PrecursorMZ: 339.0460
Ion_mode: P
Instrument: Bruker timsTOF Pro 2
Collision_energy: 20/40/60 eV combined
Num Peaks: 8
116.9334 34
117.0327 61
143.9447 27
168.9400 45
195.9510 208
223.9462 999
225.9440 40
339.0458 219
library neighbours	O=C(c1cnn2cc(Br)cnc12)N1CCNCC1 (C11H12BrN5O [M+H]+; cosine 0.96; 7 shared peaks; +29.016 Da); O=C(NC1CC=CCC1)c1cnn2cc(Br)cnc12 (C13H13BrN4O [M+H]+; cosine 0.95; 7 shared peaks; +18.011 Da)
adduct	[M+H]+
formula	C13H15BrN4O2
groups	amide, pyrrolidine, pyrazole, pyrimidine, aryl bromide
smiles	CCOC1CCN(C(=O)c2cnn3cc(Br)cnc23)C1
